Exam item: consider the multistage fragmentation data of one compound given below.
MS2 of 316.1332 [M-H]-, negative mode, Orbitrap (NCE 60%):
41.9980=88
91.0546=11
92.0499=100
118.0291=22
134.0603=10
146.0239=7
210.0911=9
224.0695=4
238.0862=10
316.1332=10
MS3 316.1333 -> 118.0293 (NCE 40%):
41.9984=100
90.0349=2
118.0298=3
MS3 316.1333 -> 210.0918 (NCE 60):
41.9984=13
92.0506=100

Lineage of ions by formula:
C21H18NO2- -(C14H14O)-> C7H4NO-
C21H18NO2- -(C7H6O)-> C14H12NO-
Formula: C21H19NO2
Smiles: Cc1ccc(C(=O)Nc2cccc(C(O)c3ccccc3)c2)cc1
